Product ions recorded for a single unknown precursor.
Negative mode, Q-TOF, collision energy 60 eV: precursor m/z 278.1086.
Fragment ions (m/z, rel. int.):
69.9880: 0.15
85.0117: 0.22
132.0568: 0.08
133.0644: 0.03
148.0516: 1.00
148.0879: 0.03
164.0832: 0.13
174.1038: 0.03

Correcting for [M-H]-, the parent compound comes out at 278.1086 + 1.0073 = 279.1159 Da.
Tolerance 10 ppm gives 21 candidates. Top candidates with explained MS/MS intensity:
C12H17N5OS +1.8 ppm, 100%
C7H12F3N9 -3.2 ppm, 78%
C7H17F4N5S +6.4 ppm, 81%
C12H17N5OS explains m/z 164.0832 as C8H10N3O-, a fragment for which C7H17F4N5S has no subformula.
The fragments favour C12H17N5OS (+1.8 ppm; RDBE 7).
The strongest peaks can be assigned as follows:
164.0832 C8H10N3O-, loss of C4H6N2S
148.0879 C8H10N3-, loss of C4H6N2OS
148.0516 C7H6N3O-, loss of C5H10N2S
132.0568 C7H6N3-, loss of C5H10N2OS
Final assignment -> N-(3-tert-butyl-1H-pyrazol-5-yl)-4-ethyl-1,2,3-thiadiazole-5-carboxamide, C12H17N5OS, CCc1nnsc1C(=O)Nc1cc(C(C)(C)C)n[nH]1
